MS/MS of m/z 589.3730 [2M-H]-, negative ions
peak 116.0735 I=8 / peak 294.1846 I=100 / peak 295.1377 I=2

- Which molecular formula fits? C15H25N3O3
- Annotate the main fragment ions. 116.0735 C5H10NO2-
- Top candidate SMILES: CCCN(CC(=O)O)C(=O)Cc1c(CC)nn(C)c1CC
- Instrument: Bruker timsTOF Pro 2
- Energy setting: 20 eV
- CCS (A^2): 244.7
